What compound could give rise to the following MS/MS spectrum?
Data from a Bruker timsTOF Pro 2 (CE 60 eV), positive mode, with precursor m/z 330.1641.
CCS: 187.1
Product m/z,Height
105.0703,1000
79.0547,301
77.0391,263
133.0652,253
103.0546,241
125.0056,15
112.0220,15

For [M+H]+ the neutral molecule weighs 330.1641 - 1.0073 = 329.1568.
Q: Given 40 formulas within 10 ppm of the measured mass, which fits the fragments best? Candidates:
C18H23N3OS +1.9 ppm, 100%
C15H21F2N3O3 +5.2 ppm, 100%
C11H20FN9S +6.6 ppm, 100%
C15H21F2N3O3 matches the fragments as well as C18H23N3OS; still, the formula is C18H23N3OS (+1.9 ppm, RDBE 9).
So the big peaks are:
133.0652 C9H9O+, loss of C9H15N3S
105.0703 C8H9+, loss of C10H15N3OS
103.0546 C8H7+, loss of C10H17N3OS
79.0547 C6H7+, loss of C12H17N3OS
77.0391 C6H5+, loss of C12H19N3OS; phenyl
Substructures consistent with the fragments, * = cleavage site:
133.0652 *C(=O)c1cc(C)cc(C)c1
105.0703 *c1cc(C)cc(C)c1
103.0546 *c1cc(C)cc(C)c1
Candidate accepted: Cc1cc(C)cc(C(=O)N2CCN(CCc3cscn3)CC2)c1, C18H23N3OS.
